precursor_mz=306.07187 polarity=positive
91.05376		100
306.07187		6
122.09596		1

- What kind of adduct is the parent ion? [M+H]+
- What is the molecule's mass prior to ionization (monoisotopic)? 305.0641
- What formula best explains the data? C16H16ClNOS
- Major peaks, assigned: 91.05376 C7H7+
- Structure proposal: CN(Cc1ccccc1)C(=O)CSc1ccc(Cl)cc1
- Proper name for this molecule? N-Benzyl-2-[(4-chlorophenyl)sulfanyl]-N-methylacetamide
- Instrument: Orbitrap ID-X
- CE: NCE 20
